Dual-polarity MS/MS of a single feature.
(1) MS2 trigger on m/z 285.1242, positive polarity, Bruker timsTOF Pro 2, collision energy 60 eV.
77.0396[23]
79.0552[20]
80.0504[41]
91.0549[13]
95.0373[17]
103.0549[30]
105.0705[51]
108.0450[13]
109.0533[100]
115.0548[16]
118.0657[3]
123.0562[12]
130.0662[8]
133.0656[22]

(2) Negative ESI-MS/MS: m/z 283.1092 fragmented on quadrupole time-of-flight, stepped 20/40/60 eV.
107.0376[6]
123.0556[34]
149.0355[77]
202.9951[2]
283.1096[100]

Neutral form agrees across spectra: 284.1169 from 285.1242 as [M+H]+; 284.1165 from 283.1092 as [M-H]-.
Formula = C16H16N2O3
Fragments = from the [M+H]+ precursor, 109.0533 C6H7NO+; 105.0705 C8H9+; 103.0549 C8H7+; 80.0504 C5H6N+; 77.0396 C6H5+
Smiles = O=C(NCc1cncc(O)c1)C1OCCc2ccccc21
